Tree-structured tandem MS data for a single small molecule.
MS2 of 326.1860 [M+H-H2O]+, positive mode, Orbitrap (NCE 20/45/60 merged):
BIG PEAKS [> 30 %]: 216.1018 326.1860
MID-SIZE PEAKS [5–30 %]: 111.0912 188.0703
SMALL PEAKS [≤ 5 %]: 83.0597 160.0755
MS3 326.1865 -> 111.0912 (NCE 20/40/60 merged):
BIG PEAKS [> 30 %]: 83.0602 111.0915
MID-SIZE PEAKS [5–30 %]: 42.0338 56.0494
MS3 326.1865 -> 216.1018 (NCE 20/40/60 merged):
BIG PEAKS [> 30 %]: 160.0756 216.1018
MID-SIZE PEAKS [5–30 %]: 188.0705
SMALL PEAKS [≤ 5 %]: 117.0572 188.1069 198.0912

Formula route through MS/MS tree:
C19H24N3O2+ -(C13H13NO2)-> C6H11N2+
C19H24N3O2+ -(C6H10N2)-> C13H14NO2+
1. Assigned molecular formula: C19H25N3O3
2. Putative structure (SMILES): CCOC(=O)C1=C(C)NC2=C(C(=O)CCC2)C1c1cnn(CC)c1C
